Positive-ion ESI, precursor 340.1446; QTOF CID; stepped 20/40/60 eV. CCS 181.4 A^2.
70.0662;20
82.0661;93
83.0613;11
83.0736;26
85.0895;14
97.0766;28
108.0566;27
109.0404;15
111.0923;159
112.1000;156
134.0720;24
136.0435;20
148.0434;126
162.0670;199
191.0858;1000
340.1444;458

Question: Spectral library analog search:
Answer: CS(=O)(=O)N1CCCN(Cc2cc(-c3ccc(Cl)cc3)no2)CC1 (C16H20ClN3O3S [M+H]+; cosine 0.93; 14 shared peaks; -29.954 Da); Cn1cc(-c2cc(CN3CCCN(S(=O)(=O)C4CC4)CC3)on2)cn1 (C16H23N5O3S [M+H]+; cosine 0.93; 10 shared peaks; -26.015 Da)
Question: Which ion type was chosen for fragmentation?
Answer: [M+H]+
Question: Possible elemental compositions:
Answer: C12H15F2N9O (+1.7 ppm), C14H21N5O3S (+2.4 ppm), C12H26N3O4PS (-2.5 ppm); 51 CHNOPSFCl formulas within 10 ppm
Question: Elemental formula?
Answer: C14H21N5O3S
Question: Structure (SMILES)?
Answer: Cn1cc(-c2cc(CN3CCCN(S(C)(=O)=O)CC3)on2)cn1
